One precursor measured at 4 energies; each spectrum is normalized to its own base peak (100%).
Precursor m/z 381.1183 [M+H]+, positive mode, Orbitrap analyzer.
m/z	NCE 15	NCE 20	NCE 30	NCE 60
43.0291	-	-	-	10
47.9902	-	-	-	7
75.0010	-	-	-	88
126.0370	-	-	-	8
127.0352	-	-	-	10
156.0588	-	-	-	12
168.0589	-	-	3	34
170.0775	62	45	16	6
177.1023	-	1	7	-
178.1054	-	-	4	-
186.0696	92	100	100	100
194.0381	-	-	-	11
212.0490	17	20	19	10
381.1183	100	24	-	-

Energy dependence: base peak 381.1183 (C17H19F2N4O2S+) at low CE -> 186.0696 (C7H12N3OS+) at high CE.
{"fragments": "212.0490 C8H10N3O2S+; 194.0381 C8H8N3OS+; 186.0696 C7H12N3OS+; 170.0775 C9H10F2N+; 168.0589 C7H10N3S+; 156.0588 C6H10N3S+; 43.0291 CH3N2+", "formula": "C17H18F2N4O2S", "smiles": "O=C(Nc1nnc(C2CCOCC2)s1)NC1CC1c1c(F)cccc1F"}
